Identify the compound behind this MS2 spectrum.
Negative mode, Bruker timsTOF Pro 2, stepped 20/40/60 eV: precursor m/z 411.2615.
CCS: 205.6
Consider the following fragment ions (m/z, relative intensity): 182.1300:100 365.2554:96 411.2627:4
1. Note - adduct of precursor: [M+HCOO]-
2. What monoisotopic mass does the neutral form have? 366.2631
3. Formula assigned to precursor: C20H35N4O5-
4. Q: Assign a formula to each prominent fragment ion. 365.2554 C19H33N4O3-; 182.1300 C9H16N3O-
5. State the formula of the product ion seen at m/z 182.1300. C9H16N3O-
6. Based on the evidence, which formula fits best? C19H34N4O3
7. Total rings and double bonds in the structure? 5
8. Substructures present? amide, tertiary amine, urea, piperazine
9. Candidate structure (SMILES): CC(C)CC1OCCCC1NC(=O)N1CCN(CC(=O)NC2CC2)CC1
10. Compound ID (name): 4-[(cyclopropylcarbamoyl)methyl]-N-[2-(2-methylpropyl)oxan-3-yl]piperazine-1-carboxamide
